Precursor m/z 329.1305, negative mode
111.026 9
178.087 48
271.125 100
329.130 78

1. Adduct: [M-H]-
2. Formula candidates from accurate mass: C18H19FN2O3 (-0.6 ppm), C13H22F4N2OS (-3.4 ppm), C14H28Cl2O4 (+4.0 ppm), C14H23FN4S2 (+9.0 ppm); 58 CHNOPSFCl formulas within 10 ppm
3. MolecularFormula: C18H19FN2O3
4. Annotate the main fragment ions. 271.125 C16H16FN2O-; 178.087 C10H12NO2-
5. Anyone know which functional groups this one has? amide; benzene ring; aryl fluoride
6. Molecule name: N-ethyl-3-{[(3-fluorophenyl)carbamoyl]methoxy}-N-methylbenzamide
7. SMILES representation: c1c(OCC(=O)Nc2cccc(F)c2)cccc1C(=O)N(C)CC
8. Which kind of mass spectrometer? Bruker timsTOF Pro 2
9. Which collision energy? 20 eV
10. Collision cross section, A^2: 186.7
